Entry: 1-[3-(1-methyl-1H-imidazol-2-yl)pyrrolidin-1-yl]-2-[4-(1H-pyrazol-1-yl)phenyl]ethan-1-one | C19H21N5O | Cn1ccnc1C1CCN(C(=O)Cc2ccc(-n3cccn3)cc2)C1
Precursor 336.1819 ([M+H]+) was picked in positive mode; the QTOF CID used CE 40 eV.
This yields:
336.182 = 6 <C19H22N5O+> | 318.172 = 14 <C19H20N5+> | 236.119 = 9 <C15H14N3+> | 185.072 = 6 <C11H9N2O+> | 157.076 = 92 <C10H9N2+> | 152.119 = 100 <C8H14N3+> | 135.092 = 5 <C8H11N2+> | 130.066 = 5 <C9H8N+> | 123.092 = 61 <C7H11N2+> | 121.076 = 10 <C7H9N2+> | 109.076 = 7 <C6H9N2+> | 95.061 = 19 <C5H7N2+> | 83.061 = 19 <C4H7N2+>
